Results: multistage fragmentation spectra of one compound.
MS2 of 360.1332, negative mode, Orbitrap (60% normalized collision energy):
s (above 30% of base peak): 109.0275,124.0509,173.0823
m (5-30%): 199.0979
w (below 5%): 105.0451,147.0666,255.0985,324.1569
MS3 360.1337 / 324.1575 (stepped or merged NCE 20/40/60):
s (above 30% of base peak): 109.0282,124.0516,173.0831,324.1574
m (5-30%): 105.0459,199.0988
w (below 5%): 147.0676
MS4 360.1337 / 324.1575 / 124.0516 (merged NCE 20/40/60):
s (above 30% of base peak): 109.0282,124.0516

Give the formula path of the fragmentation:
C16H19ClN7O-, minus ClH gives C16H18N7O-, minus C11H12N4 gives C5H6N3O-
- Precursor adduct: [M+Cl]-
- Elemental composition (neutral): C16H19N7O
- Connectivity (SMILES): COc1cc(N2CCN(c3ncnc4cc(C)[nH]c34)CC2)ncn1
